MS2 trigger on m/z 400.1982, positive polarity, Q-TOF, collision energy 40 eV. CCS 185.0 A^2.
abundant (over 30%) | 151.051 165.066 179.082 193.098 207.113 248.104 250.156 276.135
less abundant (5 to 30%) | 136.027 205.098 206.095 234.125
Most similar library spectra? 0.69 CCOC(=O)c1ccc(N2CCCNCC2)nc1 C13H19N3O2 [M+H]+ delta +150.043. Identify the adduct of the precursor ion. [M+H]+. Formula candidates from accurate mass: C20H25N5O4 (+0.7 ppm), C13H22F5N9 (-2.3 ppm), C10H26ClF4N9O (+6.1 ppm); 77 CHNOPSFCl formulas within 10 ppm. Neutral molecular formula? C20H25N5O4. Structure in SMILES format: CCOC(=O)c1ccc(N2CCCN(C(=O)Nc3cccnc3OC)CC2)nc1.
